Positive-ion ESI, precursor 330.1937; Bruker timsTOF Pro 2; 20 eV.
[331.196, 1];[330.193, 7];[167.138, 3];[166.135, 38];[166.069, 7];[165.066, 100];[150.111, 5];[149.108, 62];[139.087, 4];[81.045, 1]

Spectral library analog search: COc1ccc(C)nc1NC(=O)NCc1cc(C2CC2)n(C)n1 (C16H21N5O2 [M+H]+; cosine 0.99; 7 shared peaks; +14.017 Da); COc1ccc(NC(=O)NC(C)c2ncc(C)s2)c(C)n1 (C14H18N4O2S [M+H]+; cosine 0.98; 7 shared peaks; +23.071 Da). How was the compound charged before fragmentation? [M+H]+. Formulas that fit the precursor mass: C16H28ClN3O2 (-1.8 ppm), C11H25F2N5O4 (-3.2 ppm), C17H23N5O2 (+3.8 ppm), C16H27NO6 (+7.9 ppm); 25 CHNOPSFCl formulas within 10 ppm. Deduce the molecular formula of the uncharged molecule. C17H23N5O2. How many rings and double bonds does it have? 9. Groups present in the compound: methoxy; urea; pyridine; pyrazole. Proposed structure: COc1ccc(C)nc1NC(=O)NCc1ccn(C2CCCC2)n1.
